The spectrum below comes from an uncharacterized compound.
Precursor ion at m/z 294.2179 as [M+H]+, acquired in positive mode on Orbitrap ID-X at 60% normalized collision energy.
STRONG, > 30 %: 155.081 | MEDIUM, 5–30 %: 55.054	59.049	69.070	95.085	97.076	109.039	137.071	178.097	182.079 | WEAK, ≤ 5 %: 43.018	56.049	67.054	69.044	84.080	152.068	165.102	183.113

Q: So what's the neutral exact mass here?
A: 293.2103
Q: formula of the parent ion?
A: C16H28N3O2+
Q: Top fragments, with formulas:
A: 137.071 C7H9N2O+; 97.076 C5H9N2+; 55.054 C4H7+
Q: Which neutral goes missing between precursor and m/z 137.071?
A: C9H19NO
Q: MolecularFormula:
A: C16H27N3O2
Q: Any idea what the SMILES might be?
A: CCn1nc(C(C)C)cc1C(=O)NC1CCOC(C)(C)C1
